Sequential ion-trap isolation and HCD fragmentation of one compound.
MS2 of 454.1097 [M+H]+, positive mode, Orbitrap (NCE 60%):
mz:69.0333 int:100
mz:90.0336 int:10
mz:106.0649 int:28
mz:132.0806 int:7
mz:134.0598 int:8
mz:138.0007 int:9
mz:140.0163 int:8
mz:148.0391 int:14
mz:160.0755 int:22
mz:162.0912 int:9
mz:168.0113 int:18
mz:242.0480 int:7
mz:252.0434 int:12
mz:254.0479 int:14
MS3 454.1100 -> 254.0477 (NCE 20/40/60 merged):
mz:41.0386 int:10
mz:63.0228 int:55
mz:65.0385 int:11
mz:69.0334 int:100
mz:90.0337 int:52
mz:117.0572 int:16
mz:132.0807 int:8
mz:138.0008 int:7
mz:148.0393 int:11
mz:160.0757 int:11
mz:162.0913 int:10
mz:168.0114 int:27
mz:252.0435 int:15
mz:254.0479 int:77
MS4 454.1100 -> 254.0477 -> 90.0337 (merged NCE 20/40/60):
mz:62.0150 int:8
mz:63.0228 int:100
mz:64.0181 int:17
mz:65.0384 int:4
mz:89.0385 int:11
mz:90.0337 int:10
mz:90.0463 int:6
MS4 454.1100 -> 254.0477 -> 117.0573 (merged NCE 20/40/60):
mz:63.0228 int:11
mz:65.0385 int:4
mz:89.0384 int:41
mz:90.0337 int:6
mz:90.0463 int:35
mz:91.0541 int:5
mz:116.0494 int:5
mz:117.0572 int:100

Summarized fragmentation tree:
C19H24N3O6S2+ -(C8H12N2O2S)-> C11H12NO4S+ -(C5H8O4S)-> C6H4N+
C19H24N3O6S2+ -(C8H12N2O2S)-> C11H12NO4S+ -(C3H5O4S)-> C8H7N+
Q: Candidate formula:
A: C19H23N3O6S2
Q: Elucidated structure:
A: COc1ccc(N2C(=O)C(C)CS2(=O)=O)cc1S(=O)(=O)N(C)CCc1ccncc1
